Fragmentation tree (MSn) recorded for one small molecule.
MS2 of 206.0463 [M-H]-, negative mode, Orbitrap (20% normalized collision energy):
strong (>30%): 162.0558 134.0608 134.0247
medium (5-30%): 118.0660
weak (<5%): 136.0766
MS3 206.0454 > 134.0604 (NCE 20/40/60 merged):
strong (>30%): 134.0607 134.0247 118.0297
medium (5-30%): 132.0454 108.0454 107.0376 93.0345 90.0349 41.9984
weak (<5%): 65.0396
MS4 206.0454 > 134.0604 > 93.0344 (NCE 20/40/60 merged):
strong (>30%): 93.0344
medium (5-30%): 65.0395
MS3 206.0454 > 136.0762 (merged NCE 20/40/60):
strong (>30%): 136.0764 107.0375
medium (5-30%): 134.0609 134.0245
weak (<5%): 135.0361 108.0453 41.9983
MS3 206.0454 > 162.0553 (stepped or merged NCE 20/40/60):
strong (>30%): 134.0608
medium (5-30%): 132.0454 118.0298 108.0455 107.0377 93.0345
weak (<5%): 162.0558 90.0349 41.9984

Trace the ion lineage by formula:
C10H8NO4- -(C2O3)-> C8H8NO- -(C2H3N)-> C6H5O-
C10H8NO4- -(CO2)-> C9H8NO2-
{"formula": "C10H9NO4", "smiles": "CC(C(=O)O)n1c(=O)oc2ccccc21"}
